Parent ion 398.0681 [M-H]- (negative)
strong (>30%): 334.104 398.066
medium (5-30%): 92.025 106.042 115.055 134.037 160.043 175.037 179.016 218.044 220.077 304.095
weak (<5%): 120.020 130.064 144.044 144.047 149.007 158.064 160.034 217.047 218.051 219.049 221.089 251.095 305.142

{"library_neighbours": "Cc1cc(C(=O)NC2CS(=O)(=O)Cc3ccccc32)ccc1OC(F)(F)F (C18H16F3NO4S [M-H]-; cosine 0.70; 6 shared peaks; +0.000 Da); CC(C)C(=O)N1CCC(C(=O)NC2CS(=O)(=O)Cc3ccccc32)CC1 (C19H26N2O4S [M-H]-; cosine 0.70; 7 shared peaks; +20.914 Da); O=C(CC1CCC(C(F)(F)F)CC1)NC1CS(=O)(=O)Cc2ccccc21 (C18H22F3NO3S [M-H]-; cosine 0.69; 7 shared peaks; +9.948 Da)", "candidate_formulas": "C17H19Cl2N3O4 (+0.3 ppm), C18H16F3NO4S (+0.4 ppm), C21H13ClF3N3 (+0.9 ppm), C15H15ClF5N3O2 (-4.8 ppm); 196 CHNOPSFCl formulas within 10 ppm", "formula": "C18H16F3NO4S", "precursor_ion": "C18H15F3NO4S-", "fragments": "334.104 C18H15F3NO2-, 220.077 C15H10NO-, 134.037 C8H6O2-", "rdbe": "10", "smiles": "O=C(NC1CS(=O)(=O)Cc2ccccc21)c1ccc(OCC(F)(F)F)cc1", "instrument": "Bruker timsTOF Pro 2", "collision_energy": "20/40/60 eV combined", "ccs": "215.1"}
